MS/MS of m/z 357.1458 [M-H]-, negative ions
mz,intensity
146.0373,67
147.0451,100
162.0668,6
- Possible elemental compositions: C15H18F4N6 (+0.5 ppm), C19H22N2O5 (+0.6 ppm), C19H25ClF2O2 (+5.5 ppm); 75 CHNOPSFCl formulas within 10 ppm
- Chemical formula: C19H22N2O5
- Formula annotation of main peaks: 162.0668 C10H10O2-, 147.0451 C9H7O2-, 146.0373 C9H6O2-
- Compound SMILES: COc1cc2c(cc1OC)C(CC(=O)O)N(C(=O)c1cccn1C)CC2
- Which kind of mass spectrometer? Bruker timsTOF Pro 2
- Collision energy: 60 eV
- Collision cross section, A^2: 195.0
